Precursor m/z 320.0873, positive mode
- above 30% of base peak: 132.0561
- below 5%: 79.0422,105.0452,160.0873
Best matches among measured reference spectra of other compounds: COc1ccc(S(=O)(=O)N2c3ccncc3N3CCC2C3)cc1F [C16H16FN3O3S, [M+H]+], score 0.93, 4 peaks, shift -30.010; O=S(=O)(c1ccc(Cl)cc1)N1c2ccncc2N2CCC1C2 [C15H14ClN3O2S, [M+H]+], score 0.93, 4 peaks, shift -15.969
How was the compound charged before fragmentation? [M+H]+
Neutral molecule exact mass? 319.0791
Formula: C15H14FN3O2S
Product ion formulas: 160.0873 C9H10N3+, 132.0561 C7H6N3+
Which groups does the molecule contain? sulfonamide, benzene ring, pyridine, pyrrolidine, aryl fluoride
Proposed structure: O=S(=O)(c1ccccc1F)N1c2ccncc2N2CCC1C2
Which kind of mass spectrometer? Bruker timsTOF Pro 2
Energy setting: 60 eV
CCS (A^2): 165.6
